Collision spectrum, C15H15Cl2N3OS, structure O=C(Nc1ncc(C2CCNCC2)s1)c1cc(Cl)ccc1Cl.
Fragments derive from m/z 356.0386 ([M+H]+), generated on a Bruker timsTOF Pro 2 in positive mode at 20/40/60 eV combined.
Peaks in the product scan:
ion at 82.0662, 2
ion at 84.0818, 3
ion at 108.0819, 18
ion at 108.9850, 4
ion at 144.9615, 21
ion at 167.0647, 9
ion at 172.9577, 59
ion at 272.9659, 3
ion at 300.9968, 2
ion at 356.0395, 100
